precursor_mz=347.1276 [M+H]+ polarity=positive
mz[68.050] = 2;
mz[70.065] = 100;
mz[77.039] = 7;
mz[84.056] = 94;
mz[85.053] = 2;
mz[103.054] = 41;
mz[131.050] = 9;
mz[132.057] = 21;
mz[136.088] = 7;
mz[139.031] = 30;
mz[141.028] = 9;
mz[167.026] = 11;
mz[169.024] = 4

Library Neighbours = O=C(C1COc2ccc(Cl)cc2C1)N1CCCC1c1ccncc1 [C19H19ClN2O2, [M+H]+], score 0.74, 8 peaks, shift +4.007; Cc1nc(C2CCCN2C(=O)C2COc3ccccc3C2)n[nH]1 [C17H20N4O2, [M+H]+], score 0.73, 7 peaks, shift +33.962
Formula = C17H19ClN4O2
Fragments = 167.026 C9H8ClO+, 139.031 C8H8Cl+, 136.088 C7H10N3+, 131.050 C9H7O+, 103.054 C8H7+, 84.056 C3H6N3+, 77.039 C6H5+, 70.065 C4H8N+
Name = 3-[1-(6-chloro-3,4-dihydro-2H-1-benzopyran-3-carbonyl)pyrrolidin-2-yl]-4-methyl-4H-1,2,4-triazole
Smiles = Cn1cnnc1C1CCCN1C(=O)C1COc2ccc(Cl)cc2C1
Instrument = Bruker timsTOF Pro 2
Collision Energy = 60 eV
Ccs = 169.2
